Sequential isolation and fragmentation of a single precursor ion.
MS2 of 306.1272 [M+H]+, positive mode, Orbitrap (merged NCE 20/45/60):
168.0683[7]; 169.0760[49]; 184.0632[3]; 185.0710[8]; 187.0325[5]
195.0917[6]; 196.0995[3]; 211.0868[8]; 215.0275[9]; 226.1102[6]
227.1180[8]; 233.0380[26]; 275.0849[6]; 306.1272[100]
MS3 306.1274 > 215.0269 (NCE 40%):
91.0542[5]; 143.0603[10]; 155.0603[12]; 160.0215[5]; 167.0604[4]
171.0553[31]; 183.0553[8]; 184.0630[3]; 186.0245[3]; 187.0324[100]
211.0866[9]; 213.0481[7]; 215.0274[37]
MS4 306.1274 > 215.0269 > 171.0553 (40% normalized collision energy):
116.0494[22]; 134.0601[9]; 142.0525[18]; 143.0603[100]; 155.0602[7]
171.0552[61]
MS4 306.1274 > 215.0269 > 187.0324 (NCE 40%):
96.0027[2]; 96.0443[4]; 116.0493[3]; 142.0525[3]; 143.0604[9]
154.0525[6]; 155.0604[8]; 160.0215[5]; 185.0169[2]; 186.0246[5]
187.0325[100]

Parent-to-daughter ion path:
C15H20N3O2S+ -(C4H13NO)-> C11H7N2OS+ -(CS)-> C10H7N2O+
C15H20N3O2S+ -(C4H13NO)-> C11H7N2OS+ -(CO)-> C10H7N2S+
What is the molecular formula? C15H19N3O2S. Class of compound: Organoheterocyclic compounds > Pyridines and derivatives > Pyridinesulfonamides. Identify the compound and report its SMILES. CNS(=O)(=O)c1cccnc1Nc1cccc(C(C)C)c1.
